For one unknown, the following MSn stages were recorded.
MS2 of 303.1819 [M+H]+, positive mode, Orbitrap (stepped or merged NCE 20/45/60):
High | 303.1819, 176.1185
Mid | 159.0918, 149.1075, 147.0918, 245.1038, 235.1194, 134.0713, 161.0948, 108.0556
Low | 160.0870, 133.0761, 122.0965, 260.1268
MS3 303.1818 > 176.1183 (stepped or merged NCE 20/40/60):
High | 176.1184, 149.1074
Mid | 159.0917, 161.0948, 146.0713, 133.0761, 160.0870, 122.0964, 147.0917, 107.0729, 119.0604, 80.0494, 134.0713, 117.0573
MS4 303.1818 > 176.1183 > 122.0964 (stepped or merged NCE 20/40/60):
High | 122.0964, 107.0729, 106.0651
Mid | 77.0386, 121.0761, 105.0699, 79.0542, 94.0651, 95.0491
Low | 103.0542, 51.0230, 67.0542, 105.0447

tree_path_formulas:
C16H23N4O2+ -(C6H9NO2)-> C10H14N3+ -(C2H2N2)-> C8H12N+
FORMULA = C16H22N4O2
SMILES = C=CC(C)(C)c1[nH]cnc1C=C1NC(=O)C(C(C)C)NC1=O
NAME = Aurantiamine
REPORTED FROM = Penicillium neoechinulatum, Penicillium canescens, Penicillium aurantiogriseum
